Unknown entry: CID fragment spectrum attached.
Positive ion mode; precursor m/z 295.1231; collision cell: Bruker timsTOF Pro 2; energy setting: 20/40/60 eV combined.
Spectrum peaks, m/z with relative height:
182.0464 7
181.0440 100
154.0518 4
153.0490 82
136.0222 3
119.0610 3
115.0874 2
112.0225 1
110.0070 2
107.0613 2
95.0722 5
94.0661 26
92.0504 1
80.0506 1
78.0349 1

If [M+H]+ is correct, the neutral compound is 295.1231 - 1.0073 = 294.1158 Da.
Candidates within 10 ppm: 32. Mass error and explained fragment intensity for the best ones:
C13H18N4O2S +2.6 ppm, 92%
C12H20ClFN2O3 +4.0 ppm, 93%
C11H20FN2O4P +4.6 ppm, 92%
Parsimony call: C13H18N4O2S (+2.6 ppm, RDBE 7) beats C12H20ClFN2O3, which covers the fragments equally but needs more heteroatom kinds.
My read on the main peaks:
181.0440 C8H9N2OS+, loss of C5H10N2O
153.0490 C7H9N2S+, loss of C6H10N2O2
94.0661 C6H8N+, loss of C7H11N3O2S
What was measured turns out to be Cc1cc(C)nc(SCC(=O)N2CCCC2C(N)=O)n1, i.e. C13H18N4O2S.
